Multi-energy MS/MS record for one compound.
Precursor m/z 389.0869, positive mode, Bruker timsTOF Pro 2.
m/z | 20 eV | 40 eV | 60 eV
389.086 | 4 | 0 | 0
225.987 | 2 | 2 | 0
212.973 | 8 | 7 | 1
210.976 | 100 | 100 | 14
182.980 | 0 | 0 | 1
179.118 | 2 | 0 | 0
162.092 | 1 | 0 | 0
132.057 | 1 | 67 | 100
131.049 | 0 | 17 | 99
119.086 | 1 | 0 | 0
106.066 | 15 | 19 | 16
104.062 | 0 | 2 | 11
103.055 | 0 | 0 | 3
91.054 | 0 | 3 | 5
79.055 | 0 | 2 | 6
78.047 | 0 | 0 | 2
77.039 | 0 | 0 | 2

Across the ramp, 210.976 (C9H8BrO+) is the base peak at the low end and 132.057 (C9H8O+) at the high end.
Q: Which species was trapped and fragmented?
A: [M+H]+
Q: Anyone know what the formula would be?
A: C19H21BrN2O2
Q: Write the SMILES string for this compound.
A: CC(C(=O)NC1CCOc2ccc(Br)cc21)C(N)c1ccccc1
